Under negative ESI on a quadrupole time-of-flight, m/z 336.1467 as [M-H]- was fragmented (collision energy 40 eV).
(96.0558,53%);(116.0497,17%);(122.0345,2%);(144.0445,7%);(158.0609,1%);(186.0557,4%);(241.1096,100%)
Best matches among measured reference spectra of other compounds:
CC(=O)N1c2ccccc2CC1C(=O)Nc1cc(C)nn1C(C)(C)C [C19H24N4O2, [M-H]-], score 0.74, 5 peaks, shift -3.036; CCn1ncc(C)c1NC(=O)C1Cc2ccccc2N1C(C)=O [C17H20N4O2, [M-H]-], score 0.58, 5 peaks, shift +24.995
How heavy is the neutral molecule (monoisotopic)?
337.1539
Which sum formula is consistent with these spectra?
C18H19N5O2
Formula, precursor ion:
C18H18N5O2-
Q: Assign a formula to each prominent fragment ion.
241.1096 C13H13N4O-; 116.0497 C8H6N-; 96.0558 C4H6N3-
Predicted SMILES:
N1(C(C)=O)c2ccccc2CC1C(=O)Nc1cc(C)n(CCC#N)n1
Exam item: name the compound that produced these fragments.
(2S)-1-acetyl-N-[1-(2-cyanoethyl)-5-methyl-1H-pyrazol-3-yl]-2,3-dihydro-1H-indole-2-carboxamide
